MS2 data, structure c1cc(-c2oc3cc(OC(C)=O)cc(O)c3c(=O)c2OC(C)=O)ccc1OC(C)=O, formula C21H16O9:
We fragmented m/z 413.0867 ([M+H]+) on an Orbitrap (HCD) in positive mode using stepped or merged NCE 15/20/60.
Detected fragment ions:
major	287.055 / 371.076
moderate	329.066 / 413.087
minor	43.018
